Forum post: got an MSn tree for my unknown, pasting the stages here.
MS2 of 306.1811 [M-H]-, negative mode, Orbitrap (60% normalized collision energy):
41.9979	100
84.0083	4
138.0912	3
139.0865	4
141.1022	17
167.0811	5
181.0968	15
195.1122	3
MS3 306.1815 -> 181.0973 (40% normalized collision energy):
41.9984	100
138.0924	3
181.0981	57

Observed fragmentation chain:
C16H24N3O3- -(C7H11NO)-> C9H13N2O2-
Q: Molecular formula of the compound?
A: C16H25N3O3
Q: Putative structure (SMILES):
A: CC1CCCCC12NC(=O)N(CC(=O)NC1CCCC1)C2=O
Q: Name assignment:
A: N-cyclopentyl-2-(6-methyl-2,4-dioxo-1,3-diazaspiro(4.5)decan-3-yl)acetamide
